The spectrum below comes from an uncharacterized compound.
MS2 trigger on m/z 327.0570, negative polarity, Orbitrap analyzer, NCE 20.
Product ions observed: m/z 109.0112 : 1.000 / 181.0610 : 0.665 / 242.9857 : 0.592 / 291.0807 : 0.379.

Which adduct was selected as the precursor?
[M+Cl]-
Molecule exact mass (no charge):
292.0882
Major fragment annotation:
291.0807 C14H15N2O3S-, 181.0610 C8H9N2O3-, 109.0112 C6H5S-
Fragment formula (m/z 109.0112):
C6H5S-
Which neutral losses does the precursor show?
ClH (hydrogen chloride) to 291.0807
Anyone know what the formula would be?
C14H16N2O3S
Molecular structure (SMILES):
O=C1CCC(NC(=O)CCSc2ccccc2)C(=O)N1
